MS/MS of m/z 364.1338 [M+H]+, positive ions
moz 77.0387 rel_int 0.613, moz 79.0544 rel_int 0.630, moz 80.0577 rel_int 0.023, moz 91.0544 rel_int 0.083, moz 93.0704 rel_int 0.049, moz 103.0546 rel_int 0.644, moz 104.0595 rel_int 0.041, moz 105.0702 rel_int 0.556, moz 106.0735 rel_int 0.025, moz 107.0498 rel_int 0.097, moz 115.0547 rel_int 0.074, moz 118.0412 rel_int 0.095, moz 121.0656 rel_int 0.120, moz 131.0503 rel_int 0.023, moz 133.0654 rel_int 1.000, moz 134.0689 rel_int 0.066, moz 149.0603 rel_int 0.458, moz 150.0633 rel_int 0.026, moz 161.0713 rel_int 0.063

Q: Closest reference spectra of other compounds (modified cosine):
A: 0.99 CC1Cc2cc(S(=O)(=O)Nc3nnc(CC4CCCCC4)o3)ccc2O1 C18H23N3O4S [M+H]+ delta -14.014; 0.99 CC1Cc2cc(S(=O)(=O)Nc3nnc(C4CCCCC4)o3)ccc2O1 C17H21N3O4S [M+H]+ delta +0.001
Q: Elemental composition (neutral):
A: C17H21N3O4S
Q: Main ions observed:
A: 133.0654 C9H9O+; 121.0656 C8H9O+; 118.0412 C6H4N3+; 107.0498 C7H7O+; 105.0702 C8H9+; 103.0546 C8H7+; 79.0544 C6H7+; 77.0387 C6H5+
Q: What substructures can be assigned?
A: sulfonamide, benzene ring
Q: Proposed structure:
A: CC1Cc2cc(S(=O)(=O)Nc3nnc(CC4CCCC4)o3)ccc2O1
Q: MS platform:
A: Bruker timsTOF Pro 2
Q: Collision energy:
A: 60 eV
Q: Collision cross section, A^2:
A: 192.4
